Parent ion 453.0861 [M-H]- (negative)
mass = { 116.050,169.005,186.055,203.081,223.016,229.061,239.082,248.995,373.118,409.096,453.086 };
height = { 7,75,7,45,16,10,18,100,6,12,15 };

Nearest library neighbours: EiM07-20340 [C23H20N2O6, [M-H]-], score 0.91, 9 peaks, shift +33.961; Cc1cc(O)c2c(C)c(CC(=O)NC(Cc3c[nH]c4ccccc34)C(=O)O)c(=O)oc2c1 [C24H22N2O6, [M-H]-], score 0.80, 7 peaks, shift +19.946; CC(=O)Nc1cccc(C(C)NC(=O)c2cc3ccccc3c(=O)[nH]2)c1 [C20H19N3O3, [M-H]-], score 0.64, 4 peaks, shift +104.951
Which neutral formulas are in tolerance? C16H18F4N4O5S (-0.1 ppm), C23H19ClN2O6 (+0.5 ppm), C15H17ClFN10O2P (-2.7 ppm); 180 CHNOPSFCl formulas within 5 ppm
Which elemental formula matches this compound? C23H19ClN2O6
Label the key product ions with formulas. 373.118 C22H17N2O4-, 248.995 C12H6ClO4-, 229.061 C12H9N2O3-, 203.081 C11H11N2O2-, 186.055 C11H8NO2-, 116.050 C8H6N-
Report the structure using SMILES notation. Cc1c(CC(=O)NC(Cc2c[nH]c3ccccc23)C(=O)O)c(=O)oc2cc(O)c(Cl)cc12
Instrument: Orbitrap ID-X
Which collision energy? 30% (normalized)
